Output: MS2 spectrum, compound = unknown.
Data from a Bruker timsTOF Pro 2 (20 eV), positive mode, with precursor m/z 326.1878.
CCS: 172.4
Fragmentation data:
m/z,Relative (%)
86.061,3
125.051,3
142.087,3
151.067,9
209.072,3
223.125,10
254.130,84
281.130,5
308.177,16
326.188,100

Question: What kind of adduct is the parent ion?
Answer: [M+H]+
Question: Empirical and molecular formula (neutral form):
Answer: C16H24FN3O3
Question: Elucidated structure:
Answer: C1(COCC(=O)N(C)C)CN(c2ccc(F)cn2)CC(C)(C)O1
